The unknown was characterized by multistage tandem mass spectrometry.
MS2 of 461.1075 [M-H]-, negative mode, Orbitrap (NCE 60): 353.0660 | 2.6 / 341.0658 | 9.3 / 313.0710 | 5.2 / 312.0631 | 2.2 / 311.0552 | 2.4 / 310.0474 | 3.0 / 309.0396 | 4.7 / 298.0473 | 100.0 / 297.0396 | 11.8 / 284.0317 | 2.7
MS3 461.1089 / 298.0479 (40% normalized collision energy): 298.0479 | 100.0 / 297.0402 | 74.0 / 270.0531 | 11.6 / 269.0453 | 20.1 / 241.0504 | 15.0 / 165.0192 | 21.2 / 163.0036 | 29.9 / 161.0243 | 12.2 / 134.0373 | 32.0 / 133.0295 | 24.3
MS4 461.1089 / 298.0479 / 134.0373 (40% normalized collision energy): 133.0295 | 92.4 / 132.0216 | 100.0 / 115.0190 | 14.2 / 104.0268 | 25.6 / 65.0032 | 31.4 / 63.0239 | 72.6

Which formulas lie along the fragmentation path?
C22H21O11-, minus C6H11O5 gives C16H10O6-, minus C8H4O4 gives C8H6O2-
Formula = C22H22O11
Np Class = Shikimates and Phenylpropanoids / Flavonoids / Flavones
Name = Isoscoparin
Smiles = COc1cc(-c2cc(=O)c3c(O)c(C4OC(CO)C(O)C(O)C4O)c(O)cc3o2)ccc1O
Reported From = Isatis tinctoria, Gentiana sino-ornata, Gentiana orbicularis, among others
